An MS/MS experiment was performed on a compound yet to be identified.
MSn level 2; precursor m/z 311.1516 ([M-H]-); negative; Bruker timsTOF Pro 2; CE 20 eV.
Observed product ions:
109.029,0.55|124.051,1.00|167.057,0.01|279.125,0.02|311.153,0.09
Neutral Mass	312.1586
Precursor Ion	C17H19N4O2-
Formula	C17H20N4O2
Smiles	COc1ncncc1NC(=O)NC(Cc1ccccc1)C1CC1
